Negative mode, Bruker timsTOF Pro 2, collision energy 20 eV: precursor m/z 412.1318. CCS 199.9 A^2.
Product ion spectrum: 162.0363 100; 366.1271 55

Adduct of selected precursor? [M+HCOO]-. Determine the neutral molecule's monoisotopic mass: 367.1332. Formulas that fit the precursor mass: C20H18FN3O3 (+1.0 ppm), C12H19F6N3O3 (+1.5 ppm), C16H22F4NO2P (+3.2 ppm), C19H23ClFNO3 (-4.0 ppm), C15H16F3N7O (-8.8 ppm); 90 CHNOPSFCl formulas within 10 ppm. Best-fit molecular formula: C20H18FN3O3. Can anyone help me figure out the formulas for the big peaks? 366.1271 C20H17FN3O3-; 162.0363 C9H5FNO-. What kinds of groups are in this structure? amide; benzene ring; aryl fluoride. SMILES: N(C(=O)c1cc(-c2ccccc2F)on1)C(C)c1cccc(NC(C)=O)c1.
